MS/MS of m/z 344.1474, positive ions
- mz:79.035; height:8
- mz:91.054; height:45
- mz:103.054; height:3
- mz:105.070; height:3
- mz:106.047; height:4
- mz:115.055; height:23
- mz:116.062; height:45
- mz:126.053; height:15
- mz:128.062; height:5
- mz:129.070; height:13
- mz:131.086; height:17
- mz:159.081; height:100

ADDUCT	[M+H]+
FORMULA	C17H20F3NO3
RDBE	7
GROUPS	amide; methoxy; benzene ring; furan; trifluoromethyl
SMILES	COCC(C)(NC(=O)Cc1coc2cc(C)c(C)cc12)C(F)(F)F
NAME	2-(5,6-dimethyl-1-benzofuran-3-yl)-N-(1,1,1-trifluoro-3-methoxy-2-methylpropan-2-yl)acetamide
INSTRUMENT	Bruker timsTOF Pro 2
COLLISION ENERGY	60 eV
CCS	171.3
